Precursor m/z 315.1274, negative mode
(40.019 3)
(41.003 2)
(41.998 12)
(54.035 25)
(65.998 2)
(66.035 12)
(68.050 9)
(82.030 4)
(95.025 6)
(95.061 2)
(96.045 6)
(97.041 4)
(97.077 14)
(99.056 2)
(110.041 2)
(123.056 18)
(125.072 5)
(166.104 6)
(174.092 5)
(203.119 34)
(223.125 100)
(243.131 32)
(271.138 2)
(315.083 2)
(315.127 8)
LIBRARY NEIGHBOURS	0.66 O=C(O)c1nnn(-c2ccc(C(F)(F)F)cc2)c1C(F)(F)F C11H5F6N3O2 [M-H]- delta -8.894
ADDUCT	[M-H]-
NEUTRAL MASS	316.1347
FORMULA	C13H18F2N4O3
FRAGMENTS	96.045 C5H6NO-; 68.050 C4H6N-; 66.035 C4H4N-; 54.035 C3H4N-; 41.998 CNO-
SMILES	CC(NC(=O)c1cn(CC(=O)O)nn1)C1CCC(F)(F)CC1
INSTRUMENT	Orbitrap ID-X, MSn scans merged into one pseudo-MS2
COLLISION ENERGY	merged NCE 20/30/40/60
